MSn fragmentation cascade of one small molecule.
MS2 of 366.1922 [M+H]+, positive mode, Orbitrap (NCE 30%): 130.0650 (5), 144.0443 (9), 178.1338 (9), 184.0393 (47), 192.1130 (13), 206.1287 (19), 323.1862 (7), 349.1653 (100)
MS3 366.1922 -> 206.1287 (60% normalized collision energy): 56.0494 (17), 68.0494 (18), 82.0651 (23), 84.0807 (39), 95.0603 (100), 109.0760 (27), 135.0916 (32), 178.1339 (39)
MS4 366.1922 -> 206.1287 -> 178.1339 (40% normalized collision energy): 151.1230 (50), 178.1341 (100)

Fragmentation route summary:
C20H24N5O2+ -(C9H8N2O)-> C11H16N3O+ -(CO)-> C10H16N3+
Q: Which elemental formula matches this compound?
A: C20H23N5O2
Q: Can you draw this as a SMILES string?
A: Cc1cc(C2CCCN(C(=O)Cn3cc(C(N)=O)c4ccccc43)C2)n[nH]1
